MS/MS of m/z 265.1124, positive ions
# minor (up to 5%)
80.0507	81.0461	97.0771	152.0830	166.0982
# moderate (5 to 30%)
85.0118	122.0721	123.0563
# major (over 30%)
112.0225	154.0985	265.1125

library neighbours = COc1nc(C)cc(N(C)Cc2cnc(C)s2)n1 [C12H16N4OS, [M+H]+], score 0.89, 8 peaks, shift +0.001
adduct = [M+H]+
candidate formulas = C12H16N4OS (+2.4 ppm), C10H18FN2O3P (+4.6 ppm), C13H17N2O2P (+8.9 ppm); 20 CHNOPSFCl formulas within 10 ppm
formula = C12H16N4OS
fragments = 154.0985 C7H12N3O+, 122.0721 C6H8N3+, 112.0225 C5H6NS+
smiles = COc1nc(C)cc(N(C)Cc2scnc2C)n1
instrument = Bruker timsTOF Pro 2
collision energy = 20/40/60 eV combined
ccs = 158.0
